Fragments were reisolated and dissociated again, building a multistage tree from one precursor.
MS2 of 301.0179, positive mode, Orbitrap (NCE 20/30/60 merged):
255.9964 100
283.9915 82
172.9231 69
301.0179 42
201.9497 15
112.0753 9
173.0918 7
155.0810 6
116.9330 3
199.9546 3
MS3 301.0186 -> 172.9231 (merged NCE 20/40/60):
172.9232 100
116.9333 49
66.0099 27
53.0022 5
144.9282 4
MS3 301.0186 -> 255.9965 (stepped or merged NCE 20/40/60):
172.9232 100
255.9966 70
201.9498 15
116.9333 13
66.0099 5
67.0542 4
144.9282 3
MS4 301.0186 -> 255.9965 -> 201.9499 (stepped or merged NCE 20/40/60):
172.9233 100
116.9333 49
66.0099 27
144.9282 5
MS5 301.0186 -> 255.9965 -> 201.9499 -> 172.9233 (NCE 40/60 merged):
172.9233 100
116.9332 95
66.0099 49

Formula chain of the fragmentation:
C11H14BrN2O3+ -(C6H12N2O)-> C5H2BrO2+
C11H14BrN2O3+ -(CH3NO)-> C10H11BrNO2+ -(C4H6)-> C6H5BrNO2+ -(CH3N)-> C5H2BrO2+
Which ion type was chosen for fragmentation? [M+H]+. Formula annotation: C11H13BrN2O3. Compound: 1-(5-bromo-2-furoyl)-4-piperidinecarboxamide. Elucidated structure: NC(=O)C1CCN(C(=O)c2ccc(Br)o2)CC1.
